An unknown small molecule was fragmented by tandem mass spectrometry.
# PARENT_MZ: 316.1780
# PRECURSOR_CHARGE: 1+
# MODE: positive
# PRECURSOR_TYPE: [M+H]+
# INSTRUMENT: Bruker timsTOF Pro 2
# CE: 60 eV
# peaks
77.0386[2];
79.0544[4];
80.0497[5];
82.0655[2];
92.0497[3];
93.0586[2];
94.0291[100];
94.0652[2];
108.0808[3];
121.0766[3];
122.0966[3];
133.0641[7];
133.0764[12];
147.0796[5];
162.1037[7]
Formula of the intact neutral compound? C16H21N5O2
Translate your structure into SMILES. COCc1n[nH]c(C2CN(C(=O)c3cc[nH]c3)CC2C2CC2)n1
Record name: 5-[(3R,4R)-4-cyclopropyl-1-(1H-pyrrole-3-carbonyl)pyrrolidin-3-yl]-3-(methoxymethyl)-1H-1,2,4-triazole
